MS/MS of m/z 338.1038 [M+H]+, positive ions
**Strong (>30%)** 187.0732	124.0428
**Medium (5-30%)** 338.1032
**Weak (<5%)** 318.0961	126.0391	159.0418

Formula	C14H18F3NO3S
Fragments	187.0732 C10H10F3+; 124.0428 C3H10NO2S+
Smiles	CC(C)(C(=O)NCCS(C)(=O)=O)c1cccc(C(F)(F)F)c1
Name	N-(2-methanesulfonylethyl)-2-methyl-2-[3-(trifluoromethyl)phenyl]propanamide
Instrument	Bruker timsTOF Pro 2
Collision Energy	20 eV
Ccs	171.7
